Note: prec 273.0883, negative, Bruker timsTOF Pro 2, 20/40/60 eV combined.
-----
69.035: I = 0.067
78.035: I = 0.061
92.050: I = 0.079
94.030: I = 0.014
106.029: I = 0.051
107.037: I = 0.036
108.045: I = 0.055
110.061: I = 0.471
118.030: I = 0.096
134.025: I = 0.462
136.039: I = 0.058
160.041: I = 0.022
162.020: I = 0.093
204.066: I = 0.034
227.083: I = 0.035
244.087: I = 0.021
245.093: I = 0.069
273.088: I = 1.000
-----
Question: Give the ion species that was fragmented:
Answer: [M-H]-
Question: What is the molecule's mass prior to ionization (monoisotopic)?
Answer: 274.0954
Question: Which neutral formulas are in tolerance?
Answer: C14H14N2O4 (+0.8 ppm), C10H18F3O3P (+3.7 ppm), C15H15FN2S (+5.8 ppm), C14H17ClF2O (+7.2 ppm), C6H19ClN6O2S (-8.4 ppm); 33 CHNOPSFCl formulas within 10 ppm
Question: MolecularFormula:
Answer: C14H14N2O4
Question: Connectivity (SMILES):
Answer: Cc1noc(C)c1CC(=O)Nc1ccc2c(c1)OCO2
